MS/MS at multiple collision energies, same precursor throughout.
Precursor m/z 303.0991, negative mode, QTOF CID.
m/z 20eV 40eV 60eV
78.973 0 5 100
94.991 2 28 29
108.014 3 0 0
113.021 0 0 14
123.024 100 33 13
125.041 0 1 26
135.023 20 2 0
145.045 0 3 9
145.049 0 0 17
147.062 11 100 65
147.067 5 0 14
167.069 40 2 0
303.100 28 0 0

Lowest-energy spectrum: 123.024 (C2H7N2O2S-) on top. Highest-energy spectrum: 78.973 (HNO2S-) on top.
Question: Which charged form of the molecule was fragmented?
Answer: [M-H]-
Question: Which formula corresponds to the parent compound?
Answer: C13H18F2N2O2S
Question: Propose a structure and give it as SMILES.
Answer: CCNS(=O)(=O)N1CCCC(c2cc(F)ccc2F)C1
